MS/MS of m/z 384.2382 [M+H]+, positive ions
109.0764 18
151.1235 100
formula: C19H28F3N5
precursor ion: C19H29F3N5+
fragments: 151.1235 C9H15N2+; 109.0764 C6H9N2+
smiles: CCCn1nc(C)c(CN(C)CC2CCc3nc(C(F)(F)F)cn3C2)c1C
instrument: Bruker timsTOF Pro 2
collision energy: 40 eV
ccs: 176.9
